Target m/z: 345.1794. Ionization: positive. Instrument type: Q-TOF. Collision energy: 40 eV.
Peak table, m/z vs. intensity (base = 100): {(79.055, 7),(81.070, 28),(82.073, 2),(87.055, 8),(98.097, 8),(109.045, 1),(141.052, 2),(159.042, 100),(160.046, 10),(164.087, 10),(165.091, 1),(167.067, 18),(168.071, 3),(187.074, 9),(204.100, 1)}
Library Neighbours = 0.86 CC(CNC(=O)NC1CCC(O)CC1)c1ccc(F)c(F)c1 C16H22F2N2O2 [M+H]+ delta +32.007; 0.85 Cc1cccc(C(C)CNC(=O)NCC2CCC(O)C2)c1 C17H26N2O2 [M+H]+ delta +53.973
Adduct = [M+H]+
Formula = C17H23F3N2O2
Precursor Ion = C17H24F3N2O2+
Fragments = 164.087 C10H11FN+, 159.042 C8H6F3+, 81.070 C6H9+
Smiles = O=C(NC(C)Cc1ccc(C(F)(F)F)cc1)NC1CCC(O)CC1
